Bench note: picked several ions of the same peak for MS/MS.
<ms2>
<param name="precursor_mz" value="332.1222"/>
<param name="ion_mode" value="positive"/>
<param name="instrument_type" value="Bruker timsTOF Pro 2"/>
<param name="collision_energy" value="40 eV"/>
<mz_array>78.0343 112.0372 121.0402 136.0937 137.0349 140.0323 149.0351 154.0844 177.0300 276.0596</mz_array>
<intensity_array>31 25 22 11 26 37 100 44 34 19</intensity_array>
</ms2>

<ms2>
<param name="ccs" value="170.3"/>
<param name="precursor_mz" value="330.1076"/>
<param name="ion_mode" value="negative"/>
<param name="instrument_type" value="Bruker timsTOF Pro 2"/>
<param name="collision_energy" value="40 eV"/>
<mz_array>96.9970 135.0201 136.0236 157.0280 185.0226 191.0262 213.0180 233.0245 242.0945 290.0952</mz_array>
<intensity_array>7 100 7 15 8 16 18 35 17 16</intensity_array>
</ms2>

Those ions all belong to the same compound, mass 331.1149 from 332.1222 as [M+H]+, 331.1149 from 330.1076 as [M-H]-.
1. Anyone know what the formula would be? C14H16F3N3O3
2. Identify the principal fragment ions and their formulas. from the [M+H]+ precursor, 177.0300 C8H5N2O3+, 154.0844 C6H11F3N+, 149.0351 C7H5N2O2+, 140.0323 C4H5F3NO+, 78.0343 C5H4N+
3. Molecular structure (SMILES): CC(C)CN(CC(F)(F)F)C(=O)Cn1c(=O)oc2cccnc21
